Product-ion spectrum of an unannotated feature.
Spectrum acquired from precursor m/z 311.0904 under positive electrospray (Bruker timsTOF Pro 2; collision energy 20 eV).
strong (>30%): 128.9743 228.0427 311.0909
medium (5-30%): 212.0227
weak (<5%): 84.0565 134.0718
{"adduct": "[M+H]+", "neutral_mass": "310.0833", "formula": "C13H15ClN4O3", "rdbe": "8", "smiles": "COC1CC(c2nncn2C)N(C(=O)c2ccoc2Cl)C1", "name": "3-[(2S,4R)-1-(2-chlorofuran-3-carbonyl)-4-methoxypyrrolidin-2-yl]-4-methyl-4H-1,2,4-triazole"}
